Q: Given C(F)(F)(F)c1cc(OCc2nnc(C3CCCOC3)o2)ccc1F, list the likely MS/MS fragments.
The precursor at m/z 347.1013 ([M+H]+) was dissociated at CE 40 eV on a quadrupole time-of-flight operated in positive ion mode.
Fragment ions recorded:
{"productMz": [168.090,150.079,71.049,105.070,85.065,137.071,138.079,113.060,110.048], "intensity": [100.0,8.8,6.4,6.2,5.4,4.2,3.3,2.9,2.8], "annotation": ["","C8H10N2O+","C4H7O+","","C5H9O+","C7H9N2O+","C7H10N2O+","","C5H6N2O+"]}
